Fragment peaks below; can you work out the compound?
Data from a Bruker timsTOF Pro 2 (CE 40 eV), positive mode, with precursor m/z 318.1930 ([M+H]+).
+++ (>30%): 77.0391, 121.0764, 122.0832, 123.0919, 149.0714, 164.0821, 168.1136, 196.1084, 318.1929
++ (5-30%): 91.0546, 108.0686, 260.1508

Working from [M+H]+: M = 318.1930 - 1.0073 = 317.1857 Da.
The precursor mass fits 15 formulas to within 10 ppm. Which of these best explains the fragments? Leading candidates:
C16H23N5O2 +1.7 ppm, 90%
C13H24FN5O3 -1.9 ppm, 65%
C14H28N3O3P -3.5 ppm, 65%
C11H24ClN9 +4.4 ppm, 80%
C13H27N5O2S -8.9 ppm, 65%
Best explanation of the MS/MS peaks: C16H23N5O2 (+1.7 ppm, RDBE 8).
Working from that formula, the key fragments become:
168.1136 C8H14N3O+, loss of C8H10N2O
149.0714 C8H9N2O+, loss of C8H15N3O
123.0919 C7H11N2+, loss of C9H13N3O2
122.0832 C7H10N2+, loss of C9H14N3O2
121.0764 C7H9N2+, loss of C9H15N3O2
Putative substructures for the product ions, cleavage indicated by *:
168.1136 *Nc1c(C)nn(CCOC)c1C
149.0714 *C(=O)c1cc(C)nnc1CC
123.0919 *c1cc(C)nnc1CC
122.0832 *c1cc(C)nnc1CC
With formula C16H23N5O2, the structure that explains the spectrum is CCc1nnc(C)cc1C(=O)Nc1c(C)nn(CCOC)c1C.
